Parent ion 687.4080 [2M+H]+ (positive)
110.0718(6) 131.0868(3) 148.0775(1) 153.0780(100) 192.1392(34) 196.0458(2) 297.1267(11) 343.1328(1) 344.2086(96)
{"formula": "C18H25N5O2", "smiles": "CCn1cnnc1CNC(=O)N1CCOC(CCc2ccccc2)C1", "instrument": "Bruker timsTOF Pro 2", "collision_energy": "stepped 20/40/60 eV", "ccs": "253.4"}
